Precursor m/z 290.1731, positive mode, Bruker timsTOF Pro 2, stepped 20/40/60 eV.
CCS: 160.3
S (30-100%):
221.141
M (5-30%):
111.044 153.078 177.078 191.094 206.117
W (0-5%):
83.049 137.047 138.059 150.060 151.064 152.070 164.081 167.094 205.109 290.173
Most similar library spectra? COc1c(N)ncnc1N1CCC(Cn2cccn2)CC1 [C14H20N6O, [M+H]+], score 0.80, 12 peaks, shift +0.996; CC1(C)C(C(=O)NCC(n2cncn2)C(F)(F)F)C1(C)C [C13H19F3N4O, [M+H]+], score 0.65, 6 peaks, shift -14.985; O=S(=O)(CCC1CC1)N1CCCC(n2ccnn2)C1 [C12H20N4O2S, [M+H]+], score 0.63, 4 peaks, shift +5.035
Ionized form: [M+H]+
Neutral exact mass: 289.1651
Formula: C13H19N7O
Interpreted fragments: 221.141 C11H17N4O+; 191.094 C9H11N4O+; 177.078 C8H9N4O+
Anyone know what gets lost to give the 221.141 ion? C2H3N3
Tentative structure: COc1c(N)ncnc1N1CCC(Cn2cnnc2)CC1
